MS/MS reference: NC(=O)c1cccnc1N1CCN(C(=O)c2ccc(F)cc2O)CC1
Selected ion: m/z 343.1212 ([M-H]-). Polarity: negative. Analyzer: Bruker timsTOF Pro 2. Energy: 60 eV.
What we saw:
91.019=17,92.050=2,93.046=9,
109.010=2,110.019=8,111.025=100,
117.045=5,118.041=13,119.061=4,
136.020=6,144.057=5,153.036=5,
154.031=3,180.047=15,187.098=4
CCS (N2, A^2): 176.3
